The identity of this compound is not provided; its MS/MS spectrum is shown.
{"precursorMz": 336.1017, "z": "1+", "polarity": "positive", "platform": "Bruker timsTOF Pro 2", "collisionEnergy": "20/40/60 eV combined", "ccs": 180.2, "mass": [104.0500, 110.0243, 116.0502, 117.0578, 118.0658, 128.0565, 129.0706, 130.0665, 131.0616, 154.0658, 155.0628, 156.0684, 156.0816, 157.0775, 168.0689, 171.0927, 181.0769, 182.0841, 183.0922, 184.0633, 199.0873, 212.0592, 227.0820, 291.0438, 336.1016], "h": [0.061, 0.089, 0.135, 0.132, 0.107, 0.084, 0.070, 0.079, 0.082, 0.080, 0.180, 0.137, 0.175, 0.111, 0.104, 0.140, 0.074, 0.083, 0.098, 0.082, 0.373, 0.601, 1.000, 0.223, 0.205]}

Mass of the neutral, [M+H]+ basis: 336.1017 - 1.0073 = 335.0944 Da
Taking C15H17N3O4S from the 75 candidates at 10 ppm (+1.3 ppm error, RDBE 9).
Formulas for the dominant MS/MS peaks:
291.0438 C13H11N2O4S+, loss of dimethylamine or ethylamine (C2H7N)
227.0820 C13H11N2O2+, loss of C2H7NO2S
212.0592 C12H8N2O2+, loss of C3H10NO2S
199.0873 C12H11N2O+, loss of C3H7NO3S
155.0628 C7H11N2S+, loss of C8H7NO4
Portions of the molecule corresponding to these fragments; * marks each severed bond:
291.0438 *S(=O)(=O)c1ccc2c(c1)N(C(=O)c1cc(C)on1)CC2
227.0820 *c1ccc2c(c1)N(C(=O)c1cc(C)on1)CC2
212.0592 *c1ccc2c(c1)N(C(=O)c1cc(*)on1)CC2
Our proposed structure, CCNS(=O)(=O)c1ccc2c(c1)N(C(=O)c1cc(C)on1)CC2, matches the formula C15H17N3O4S.
